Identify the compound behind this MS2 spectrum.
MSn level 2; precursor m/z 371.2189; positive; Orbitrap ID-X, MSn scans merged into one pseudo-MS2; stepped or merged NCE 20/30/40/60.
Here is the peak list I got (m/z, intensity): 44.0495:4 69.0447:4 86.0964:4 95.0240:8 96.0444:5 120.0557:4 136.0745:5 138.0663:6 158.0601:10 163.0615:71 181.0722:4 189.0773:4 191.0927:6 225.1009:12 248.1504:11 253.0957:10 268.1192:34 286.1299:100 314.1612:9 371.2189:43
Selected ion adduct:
[M+H]+
Which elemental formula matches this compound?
C19H26N6O2
Translate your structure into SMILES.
c1(NC(=O)c2cnc(N3CCN(C(C)C)CC3)nc2N)ccc(OC)cc1
Which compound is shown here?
4-amino-N-(4-methoxyphenyl)-2-[4-(propan-2-yl)piperazin-1-yl]pyrimidine-5-carboxamide
